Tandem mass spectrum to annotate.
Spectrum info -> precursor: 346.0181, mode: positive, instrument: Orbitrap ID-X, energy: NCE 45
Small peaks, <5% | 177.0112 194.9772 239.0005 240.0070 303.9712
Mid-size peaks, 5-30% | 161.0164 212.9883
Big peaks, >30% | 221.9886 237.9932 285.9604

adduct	[M+H]+
formula	C13H13Cl2N3O2S
groups	aniline nitrogen; benzene ring; pyrimidine; aryl chloride
smiles	c1(Nc2ccccc2S(=O)(=O)C(C)C)nc(Cl)ncc1Cl
